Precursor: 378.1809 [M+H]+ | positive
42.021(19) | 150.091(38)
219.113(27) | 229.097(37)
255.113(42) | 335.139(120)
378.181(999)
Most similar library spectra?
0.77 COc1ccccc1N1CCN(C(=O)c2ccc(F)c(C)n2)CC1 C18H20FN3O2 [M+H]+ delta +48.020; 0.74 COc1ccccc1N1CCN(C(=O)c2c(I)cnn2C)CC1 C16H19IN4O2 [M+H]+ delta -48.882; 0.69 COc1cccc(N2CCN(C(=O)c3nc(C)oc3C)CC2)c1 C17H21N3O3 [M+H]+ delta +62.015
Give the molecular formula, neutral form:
C22H23N3O3
Identify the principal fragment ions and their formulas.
335.139 C20H19N2O3+; 255.113 C15H15N2O2+; 150.091 C9H12NO+
Functional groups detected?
amide; methoxy; aniline nitrogen; benzene ring; piperazine
Canonical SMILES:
COc1ccccc1N1CCN(C(=O)c2cc(-c3ccc(C)cc3)on2)CC1
Compound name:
1-(2-methoxyphenyl)-4-{[5-(4-methylphenyl)-3-isoxazolyl]carbonyl}piperazine
Instrument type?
Orbitrap ID-X
Collision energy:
20% (normalized)
